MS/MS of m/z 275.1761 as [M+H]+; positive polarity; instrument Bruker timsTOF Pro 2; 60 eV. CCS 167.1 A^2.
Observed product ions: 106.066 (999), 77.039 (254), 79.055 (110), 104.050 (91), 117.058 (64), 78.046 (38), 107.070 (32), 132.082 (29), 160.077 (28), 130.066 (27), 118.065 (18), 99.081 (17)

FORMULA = C16H22N2O2
GROUPS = lactam; secondary amine; benzene ring
SMILES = CC(NC1CCN(c2ccccc2)C1=O)C1CCCO1
NAME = 3-{[1-(oxolan-2-yl)ethyl]amino}-1-phenylpyrrolidin-2-one
